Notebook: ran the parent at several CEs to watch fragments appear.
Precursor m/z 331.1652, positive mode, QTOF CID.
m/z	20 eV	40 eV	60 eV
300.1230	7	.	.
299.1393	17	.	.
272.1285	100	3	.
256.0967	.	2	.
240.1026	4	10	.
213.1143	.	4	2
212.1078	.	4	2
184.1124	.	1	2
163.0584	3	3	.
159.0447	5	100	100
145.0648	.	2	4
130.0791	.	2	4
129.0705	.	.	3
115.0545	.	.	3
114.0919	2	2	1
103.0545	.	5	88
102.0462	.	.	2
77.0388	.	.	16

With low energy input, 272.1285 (C16H18NO3+) is the prominent product ion; with high energy input, 159.0447 (C10H7O2+) is.
Precursor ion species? [M+H]+. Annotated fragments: 299.1393 C17H19N2O3+; 272.1285 C16H18NO3+; 240.1026 C15H14NO2+; 159.0447 C10H7O2+; 103.0545 C8H7+; 77.0388 C6H5+. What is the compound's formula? C18H22N2O4. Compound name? 2-(methoxymethyl)-N-methyl-1-(5-methyl-1-benzofuran-2-carbonyl)pyrrolidine-2-carboxamide. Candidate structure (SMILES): CNC(=O)C1(COC)CCCN1C(=O)c1cc2cc(C)ccc2o1.
